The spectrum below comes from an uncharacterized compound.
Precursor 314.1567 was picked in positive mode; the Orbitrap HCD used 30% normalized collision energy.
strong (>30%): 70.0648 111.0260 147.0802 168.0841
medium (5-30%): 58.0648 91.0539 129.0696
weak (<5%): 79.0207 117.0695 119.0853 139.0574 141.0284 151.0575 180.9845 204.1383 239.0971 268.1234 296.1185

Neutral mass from [M+H]+: 314.1567 - 1.0073 = 313.1494 Da.
Candidate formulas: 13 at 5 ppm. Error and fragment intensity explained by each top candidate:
C9H21F2N7OS -0.7 ppm, 94%
C19H23NOS -2.0 ppm, 98%
C12H20FN7S +3.0 ppm, 84%
Final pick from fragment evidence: C19H23NOS, at -2.0 ppm, RDBE 9.
Main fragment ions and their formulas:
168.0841 C9H14NS+, loss of C10H10O
147.0802 C10H11O+, loss of C9H13NS
129.0696 C10H9+, loss of C9H15NOS
111.0260 C6H7S+, loss of C13H17NO
91.0539 C7H7+, loss of C12H17NOS; benzyl/tropylium
70.0648 C4H8N+, loss of C15H16OS
58.0648 C3H8N+, loss of C16H16OS
All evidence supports C19H23NOS with the connectivity O=C(CCCc1ccccc1)N(CCc1cccs1)C1CC1.
